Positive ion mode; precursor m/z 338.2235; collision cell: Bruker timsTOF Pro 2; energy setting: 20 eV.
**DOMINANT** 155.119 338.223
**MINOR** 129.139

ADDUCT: [M+H]+
FORMULA: C21H27N3O
PRECURSOR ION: C21H28N3O+
SMILES: CN(C)C1CC(CNC(=O)NC2CC2c2ccc3ccccc3c2)C1
